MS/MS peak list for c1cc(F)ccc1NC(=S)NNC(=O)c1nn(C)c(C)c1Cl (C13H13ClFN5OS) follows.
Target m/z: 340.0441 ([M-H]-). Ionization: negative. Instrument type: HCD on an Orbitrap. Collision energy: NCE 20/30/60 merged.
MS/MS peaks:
57.009   6 CHN2O- / 57.975   3 CNS- / 135.036   100 / 169.028   24 C6H6ClN4- / 176.026   3 / 187.038   65 C6H8ClN4O- / 306.055   83 / 340.043   10 C13H12ClFN5OS-
